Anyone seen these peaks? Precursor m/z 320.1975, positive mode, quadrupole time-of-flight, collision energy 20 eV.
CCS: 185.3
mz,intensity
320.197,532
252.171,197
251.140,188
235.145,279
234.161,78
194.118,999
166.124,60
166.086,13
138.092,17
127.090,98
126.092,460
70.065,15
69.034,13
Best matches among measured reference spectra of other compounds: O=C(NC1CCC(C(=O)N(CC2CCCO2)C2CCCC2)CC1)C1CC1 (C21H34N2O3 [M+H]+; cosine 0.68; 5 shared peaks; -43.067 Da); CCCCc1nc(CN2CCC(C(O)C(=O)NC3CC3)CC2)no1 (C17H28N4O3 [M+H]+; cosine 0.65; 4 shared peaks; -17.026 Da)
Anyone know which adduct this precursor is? [M+H]+
Give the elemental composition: C17H25N3O3
Which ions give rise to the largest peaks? 252.171 C13H22N3O2+, 251.140 C13H19N2O3+, 235.145 C13H19N2O2+, 234.161 C13H20N3O+, 194.118 C11H16NO2+, 166.124 C10H16NO+, 126.092 C7H12NO+
What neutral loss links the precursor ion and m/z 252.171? C4H4O
Unsaturation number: 7
2D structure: O=C(NC1CCC(C(=O)N2CC(=O)N(C3CC3)C2)CC1)C1CC1
